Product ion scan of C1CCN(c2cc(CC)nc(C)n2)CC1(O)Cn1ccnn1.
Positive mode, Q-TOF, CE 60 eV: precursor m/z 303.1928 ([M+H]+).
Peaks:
mz = np.array([107.061,122.084,138.104,150.103,164.119,176.119,218.166])
i = np.array([48,26,9,100,21,10,32])
CCS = 168.8
